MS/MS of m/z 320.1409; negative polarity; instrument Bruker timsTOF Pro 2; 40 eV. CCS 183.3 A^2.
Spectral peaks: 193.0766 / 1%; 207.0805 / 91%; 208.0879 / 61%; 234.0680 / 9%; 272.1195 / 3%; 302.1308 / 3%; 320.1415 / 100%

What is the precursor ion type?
[M-H]-
Formula:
C19H19N3O2
Canonical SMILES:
O=C(Nc1ccc2[nH]c(-c3ccccc3)nc2c1)C1CCOCC1
Assigned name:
N-(2-phenyl-1H-1,3-benzodiazol-5-yl)oxane-4-carboxamide
